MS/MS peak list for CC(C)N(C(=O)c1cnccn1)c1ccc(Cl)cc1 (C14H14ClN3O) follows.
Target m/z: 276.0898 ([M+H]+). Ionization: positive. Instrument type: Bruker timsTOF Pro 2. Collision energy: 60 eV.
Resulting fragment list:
-----
73.010 (24)
74.016 (161) = C6H2+
75.024 (162) = C6H3+
79.030 (1000)
84.985 (23)
111.001 (764) = C6H4Cl+
127.019 (26)
138.011 (27) = C7H5ClN+
216.031 (68) = C11H7ClN3+
-----
Collision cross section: 158.6
